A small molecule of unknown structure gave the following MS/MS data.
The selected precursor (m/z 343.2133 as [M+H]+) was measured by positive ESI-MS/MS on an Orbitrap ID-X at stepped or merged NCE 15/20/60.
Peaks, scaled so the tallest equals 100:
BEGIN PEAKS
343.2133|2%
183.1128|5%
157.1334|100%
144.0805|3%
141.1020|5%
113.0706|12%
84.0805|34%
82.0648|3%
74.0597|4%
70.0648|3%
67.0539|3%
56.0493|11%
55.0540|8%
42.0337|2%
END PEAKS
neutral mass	342.2056
precursor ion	C19H27N4O2+
formula	C19H26N4O2
rdbe	9
smiles	CC(=O)N(C)C1CCN(C(=O)NCCc2cccc3[nH]ccc23)CC1
